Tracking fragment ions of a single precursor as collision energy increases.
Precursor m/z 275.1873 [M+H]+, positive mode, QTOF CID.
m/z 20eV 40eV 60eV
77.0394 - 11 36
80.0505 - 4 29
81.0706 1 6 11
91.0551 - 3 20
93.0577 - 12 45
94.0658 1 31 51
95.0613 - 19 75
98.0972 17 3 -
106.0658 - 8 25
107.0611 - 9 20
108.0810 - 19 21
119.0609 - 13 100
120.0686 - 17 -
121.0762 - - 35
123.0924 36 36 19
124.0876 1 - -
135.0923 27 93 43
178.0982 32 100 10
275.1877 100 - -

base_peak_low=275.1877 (C15H23N4O+); base_peak_high=119.0609 (C7H7N2+)
{"fragments": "178.0982 C9H12N3O+; 135.0923 C8H11N2+; 123.0924 C7H11N2+; 121.0762 C7H9N2+; 120.0686 C7H8N2+; 119.0609 C7H7N2+; 108.0810 C7H10N+; 107.0611 C6H7N2+", "formula": "C15H22N4O", "smiles": "Cn1ncc(C2CC2)c1CNC(=O)NC1C2CCCC21"}
